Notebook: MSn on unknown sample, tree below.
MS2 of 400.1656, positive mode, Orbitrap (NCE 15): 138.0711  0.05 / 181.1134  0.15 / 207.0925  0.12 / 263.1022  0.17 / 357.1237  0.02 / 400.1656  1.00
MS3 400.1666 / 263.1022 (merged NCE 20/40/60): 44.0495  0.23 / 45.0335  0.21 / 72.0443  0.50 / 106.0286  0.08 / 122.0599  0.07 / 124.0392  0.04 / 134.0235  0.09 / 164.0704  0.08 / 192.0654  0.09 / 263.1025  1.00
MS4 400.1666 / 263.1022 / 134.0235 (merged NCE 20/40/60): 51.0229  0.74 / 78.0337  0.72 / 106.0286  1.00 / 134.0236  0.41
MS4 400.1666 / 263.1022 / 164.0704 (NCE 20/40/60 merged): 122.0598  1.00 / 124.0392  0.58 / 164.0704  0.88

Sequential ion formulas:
C21H23FN3O4+, minus C8H8FN gives C13H15N2O4+, minus C6H11NO2 gives C7H4NO2+
C21H23FN3O4+, minus C8H8FN gives C13H15N2O4+, minus C4H5NO2 gives C9H10NO2+
Which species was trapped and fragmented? [M+H]+. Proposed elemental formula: C21H22FN3O4. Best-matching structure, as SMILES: CC1(C)Oc2ccc(NC(=O)C(=O)N3CCN(c4ccc(F)cc4)CC3)cc2O1.
